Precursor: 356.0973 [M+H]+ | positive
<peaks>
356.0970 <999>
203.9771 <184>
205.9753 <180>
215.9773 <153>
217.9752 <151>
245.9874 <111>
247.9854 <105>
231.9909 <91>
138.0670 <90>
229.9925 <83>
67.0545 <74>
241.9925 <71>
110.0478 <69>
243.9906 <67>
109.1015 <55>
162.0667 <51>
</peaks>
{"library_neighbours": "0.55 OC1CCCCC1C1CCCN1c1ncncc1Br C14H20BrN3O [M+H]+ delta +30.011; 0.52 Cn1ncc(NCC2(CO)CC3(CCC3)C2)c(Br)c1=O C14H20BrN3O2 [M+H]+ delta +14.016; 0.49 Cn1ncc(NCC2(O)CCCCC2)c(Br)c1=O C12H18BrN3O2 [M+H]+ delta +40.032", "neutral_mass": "355.0895", "formula": "C15H22BrN3O2", "rdbe": "6", "groups": "alcohol; pyrrolidine; aryl bromide", "smiles": "Brc1c(N2CC(O)CC2C2CCCCC2)cnn(C)c1=O", "instrument": "Bruker timsTOF Pro 2", "collision_energy": "stepped 20/40/60 eV", "ccs": "171.4"}
